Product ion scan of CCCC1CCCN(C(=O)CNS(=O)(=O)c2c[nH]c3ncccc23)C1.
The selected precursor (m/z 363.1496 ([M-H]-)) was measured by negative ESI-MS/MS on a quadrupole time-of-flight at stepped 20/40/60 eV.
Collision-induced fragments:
strong (>30%): 363.150 117.046
medium (5-30%): 180.000 132.033 116.037
weak (<5%): 115.030
